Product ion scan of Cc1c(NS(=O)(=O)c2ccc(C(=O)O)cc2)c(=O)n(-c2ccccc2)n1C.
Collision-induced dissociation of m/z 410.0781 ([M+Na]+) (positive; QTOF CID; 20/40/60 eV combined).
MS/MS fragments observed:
Mass = 83.059,83.061,93.035,105.043,107.969,135.058,137.017,140.031,143.034,167.086,178.071,182.037,202.097,203.110,204.103,208.061,225.088,410.076
INTENSITY = 5,4,4,3,5,4,7,5,3,6,4,10,100,5,7,4,27,99
assignment = -,C4H7N2+,C6H5O+,C4H6N2Na+,-,-,-,-,-,-,-,-,C11H12N3O+,-,-,-,-,C18H17N3NaO5S+
CCS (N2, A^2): 197.4
